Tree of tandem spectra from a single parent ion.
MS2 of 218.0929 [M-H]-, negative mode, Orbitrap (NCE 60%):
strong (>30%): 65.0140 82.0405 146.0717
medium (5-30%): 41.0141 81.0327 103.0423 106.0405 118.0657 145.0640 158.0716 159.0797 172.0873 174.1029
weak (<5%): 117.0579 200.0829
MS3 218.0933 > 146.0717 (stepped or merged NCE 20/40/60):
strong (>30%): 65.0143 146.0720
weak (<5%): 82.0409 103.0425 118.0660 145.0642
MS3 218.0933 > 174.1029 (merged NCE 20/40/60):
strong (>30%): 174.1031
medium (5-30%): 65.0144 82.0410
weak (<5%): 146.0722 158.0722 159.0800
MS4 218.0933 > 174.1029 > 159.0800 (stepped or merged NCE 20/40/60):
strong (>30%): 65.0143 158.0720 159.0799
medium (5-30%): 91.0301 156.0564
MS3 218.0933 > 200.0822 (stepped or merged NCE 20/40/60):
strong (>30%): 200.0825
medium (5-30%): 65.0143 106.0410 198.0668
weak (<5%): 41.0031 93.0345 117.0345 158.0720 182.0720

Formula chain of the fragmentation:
C11H12N3O2- -(C3H4O2)-> C8H8N3-
C11H12N3O2- -(CO2)-> C10H12N3- -(CH3)-> C9H9N3-
C11H12N3O2- -(H2O)-> C11H10N3O-
Formula: C11H13N3O2
2D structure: Cc1nc2ccnn2c(C)c1CCC(=O)O
